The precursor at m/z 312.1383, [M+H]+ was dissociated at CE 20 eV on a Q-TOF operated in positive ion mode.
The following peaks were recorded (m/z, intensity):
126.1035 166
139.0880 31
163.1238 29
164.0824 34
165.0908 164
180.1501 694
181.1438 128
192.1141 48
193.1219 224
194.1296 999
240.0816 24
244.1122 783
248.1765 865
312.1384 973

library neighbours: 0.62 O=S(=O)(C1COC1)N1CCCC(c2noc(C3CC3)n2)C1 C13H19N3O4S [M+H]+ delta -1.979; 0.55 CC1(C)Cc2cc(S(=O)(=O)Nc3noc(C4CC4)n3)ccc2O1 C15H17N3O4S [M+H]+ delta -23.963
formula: C14H21N3O3S
fragments: 244.1122 C10H18N3O2S+, 194.1296 C10H16N3O+, 126.1035 C6H12N3+
smiles: C=CCCS(=O)(=O)N1CCCC(c2noc(C3CC3)n2)C1
